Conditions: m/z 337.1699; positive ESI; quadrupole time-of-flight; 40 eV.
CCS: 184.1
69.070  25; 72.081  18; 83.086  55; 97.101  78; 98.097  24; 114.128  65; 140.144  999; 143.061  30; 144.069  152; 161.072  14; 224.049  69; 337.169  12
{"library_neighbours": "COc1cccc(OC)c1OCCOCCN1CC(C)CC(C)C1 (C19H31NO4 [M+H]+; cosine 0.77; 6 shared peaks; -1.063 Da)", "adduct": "[M+H]+", "formula": "C16H24N4O2S", "groups": "tertiary amine, aniline nitrogen, nitrile, sulfonamide, benzene ring, piperidine", "smiles": "CC1CC(C)CN(CCNc2ccc(S(N)(=O)=O)cc2C#N)C1"}
